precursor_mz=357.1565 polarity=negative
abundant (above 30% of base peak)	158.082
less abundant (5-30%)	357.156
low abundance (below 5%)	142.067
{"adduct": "[M-H]-", "candidate_formulas": "C18H22N4O4 (-0.9 ppm), C13H22F4N4O3 (+2.7 ppm), C16H19FN8O (-7.8 ppm), C14H28ClFN2O5 (-9.2 ppm); 66 CHNOPSFCl formulas within 10 ppm", "formula": "C18H22N4O4", "fragments": "158.082 C7H12NO3-", "rdbe": "10", "name": "2-[2-(5-methyl-1-phenyl-1H-1,2,3-triazol-4-yl)-N-(oxan-4-yl)acetamido]acetic acid", "smiles": "Cc1c(CC(=O)N(CC(=O)O)C2CCOCC2)nnn1-c1ccccc1", "instrument": "Bruker timsTOF Pro 2", "collision_energy": "stepped 20/40/60 eV", "ccs": "198.3"}
